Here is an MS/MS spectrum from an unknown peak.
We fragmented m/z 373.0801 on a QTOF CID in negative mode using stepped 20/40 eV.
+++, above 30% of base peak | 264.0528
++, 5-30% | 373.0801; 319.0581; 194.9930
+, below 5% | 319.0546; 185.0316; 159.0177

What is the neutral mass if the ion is [M-H]-? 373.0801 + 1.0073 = 374.0874 Da.
Accurate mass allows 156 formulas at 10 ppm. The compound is C14H14ClF3N6O (+1.1 ppm, 9 rings plus double bonds).
Assigned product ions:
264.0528 C10H10ClF3N3-, loss of C4H3N3O
194.9930 C6H3ClF3N2-, loss of C8H10N4O
Q: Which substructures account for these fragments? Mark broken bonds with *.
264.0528 *N1CCN(c2ncc(C(F)(F)F)cc2Cl)CC1
194.9930 *N(*)c1ncc(C(F)(F)F)cc1Cl
Output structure O=C(Cn1ccnn1)N1CCN(c2ncc(C(F)(F)F)cc2Cl)CC1, formula C14H14ClF3N6O.
